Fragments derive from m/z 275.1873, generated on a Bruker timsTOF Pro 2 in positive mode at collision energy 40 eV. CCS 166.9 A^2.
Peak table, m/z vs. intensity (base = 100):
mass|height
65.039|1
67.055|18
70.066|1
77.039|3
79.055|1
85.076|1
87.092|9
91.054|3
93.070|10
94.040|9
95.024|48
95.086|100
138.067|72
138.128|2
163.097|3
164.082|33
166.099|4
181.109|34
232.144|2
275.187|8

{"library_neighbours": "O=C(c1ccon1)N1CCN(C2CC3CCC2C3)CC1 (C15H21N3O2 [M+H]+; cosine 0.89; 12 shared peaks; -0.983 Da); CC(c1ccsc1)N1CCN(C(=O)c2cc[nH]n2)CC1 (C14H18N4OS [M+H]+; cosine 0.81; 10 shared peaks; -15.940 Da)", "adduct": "[M+H]+", "neutral_mass": "274.1794", "formula": "C15H22N4O", "fragments": "181.109 C8H13N4O+; 164.082 C8H10N3O+; 138.067 C6H8N3O+; 95.086 C7H11+; 95.024 C4H3N2O+; 94.040 C4H4N3+; 93.070 C7H9+; 67.055 C5H7+", "smiles": "O=C(c1cc[nH]n1)N1CCN(C2CC3CCC2C3)CC1"}
